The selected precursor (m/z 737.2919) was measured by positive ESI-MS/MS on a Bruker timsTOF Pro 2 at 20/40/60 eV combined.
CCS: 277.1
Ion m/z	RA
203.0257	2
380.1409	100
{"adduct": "[2M+Na]+", "formula": "C19H23N3O2S", "groups": "urea; benzene ring; piperidine; thiazole", "smiles": "O=C(NC(c1nccs1)C1CC1)N1CCC(Oc2ccccc2)CC1"}
